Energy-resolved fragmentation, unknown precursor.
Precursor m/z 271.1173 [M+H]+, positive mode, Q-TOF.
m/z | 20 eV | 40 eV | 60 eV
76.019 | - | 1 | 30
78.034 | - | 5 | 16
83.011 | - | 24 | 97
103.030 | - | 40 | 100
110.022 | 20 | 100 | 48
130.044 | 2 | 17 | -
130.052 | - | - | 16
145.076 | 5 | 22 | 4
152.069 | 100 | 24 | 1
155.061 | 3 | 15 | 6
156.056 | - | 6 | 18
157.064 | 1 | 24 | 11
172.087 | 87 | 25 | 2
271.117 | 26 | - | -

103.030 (C6H3N2+) becomes the base peak at high energy, while 152.069 (C6H9F3N+) holds that role at low energy.
Question: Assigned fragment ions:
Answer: 172.087 C10H10N3+, 157.064 C9H7N3+, 156.056 C9H6N3+, 155.061 C10H7N2+, 152.069 C6H9F3N+, 145.076 C9H9N2+, 130.052 C8H6N2+, 110.022 C3H3F3N+
Question: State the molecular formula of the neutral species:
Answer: C12H13F3N4
Question: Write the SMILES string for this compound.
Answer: N#Cc1cccnc1NC1CC(NCC(F)(F)F)C1
